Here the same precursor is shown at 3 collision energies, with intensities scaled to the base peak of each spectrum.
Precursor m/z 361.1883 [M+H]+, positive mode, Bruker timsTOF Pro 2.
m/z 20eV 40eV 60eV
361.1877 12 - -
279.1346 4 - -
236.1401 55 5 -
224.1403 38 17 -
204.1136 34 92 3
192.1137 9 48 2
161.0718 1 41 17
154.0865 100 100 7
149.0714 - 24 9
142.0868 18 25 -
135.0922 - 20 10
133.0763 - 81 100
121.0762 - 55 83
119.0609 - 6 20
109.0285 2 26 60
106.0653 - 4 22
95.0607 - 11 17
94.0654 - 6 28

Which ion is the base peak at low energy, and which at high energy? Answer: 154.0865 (C8H12NO2+) and 133.0763 (C8H9N2+), respectively.
Formula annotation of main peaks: 236.1401 C12H18N3O2+, 224.1403 C11H18N3O2+, 204.1136 C11H14N3O+, 192.1137 C10H14N3O+, 161.0718 C9H9N2O+, 154.0865 C8H12NO2+, 149.0714 C8H9N2O+, 142.0868 C7H12NO2+
Empirical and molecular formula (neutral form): C18H24N4O4
Propose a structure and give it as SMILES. COCCN1C(=O)CC(CNC(=O)c2cocc2C)C1c1cnn(C)c1
